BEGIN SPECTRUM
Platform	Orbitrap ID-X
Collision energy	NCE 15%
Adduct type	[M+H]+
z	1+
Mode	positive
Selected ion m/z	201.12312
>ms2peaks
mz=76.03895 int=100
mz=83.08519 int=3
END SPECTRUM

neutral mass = 200.1161
formula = C9H16N2O3
class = Carboxylic acids and derivatives
groups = carboxylic acid, urea
smiles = C1CCCCC1NC(=O)NCC(=O)O
name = N-[(CYCLOHEXYLAMINO)CARBONYL]GLYCINE
